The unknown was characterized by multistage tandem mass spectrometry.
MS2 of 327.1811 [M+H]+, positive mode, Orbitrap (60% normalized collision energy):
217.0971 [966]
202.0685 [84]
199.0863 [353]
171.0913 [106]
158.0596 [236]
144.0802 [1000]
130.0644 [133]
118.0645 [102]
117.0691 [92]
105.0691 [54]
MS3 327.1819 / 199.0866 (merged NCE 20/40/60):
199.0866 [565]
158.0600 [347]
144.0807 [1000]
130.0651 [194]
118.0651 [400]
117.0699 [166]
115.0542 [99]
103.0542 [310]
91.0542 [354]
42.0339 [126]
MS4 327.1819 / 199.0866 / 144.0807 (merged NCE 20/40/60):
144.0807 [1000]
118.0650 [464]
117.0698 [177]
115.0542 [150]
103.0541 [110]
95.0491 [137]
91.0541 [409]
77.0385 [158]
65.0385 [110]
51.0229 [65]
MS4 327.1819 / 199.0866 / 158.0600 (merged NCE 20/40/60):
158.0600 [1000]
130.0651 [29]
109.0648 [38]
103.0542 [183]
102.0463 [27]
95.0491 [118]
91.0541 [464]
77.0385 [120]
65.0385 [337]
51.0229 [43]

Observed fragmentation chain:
C18H23N4O2+, minus C6H12N2O gives C12H11N2O+, minus C2HNO gives C10H10N+
C18H23N4O2+, minus C6H12N2O gives C12H11N2O+, minus C2H3N gives C10H8NO+
Question: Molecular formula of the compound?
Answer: C18H22N4O2
Question: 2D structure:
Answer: Cc1cccc(-c2nc(C(=O)N3CC(=O)N(C)C(C)C3)c(C)[nH]2)c1
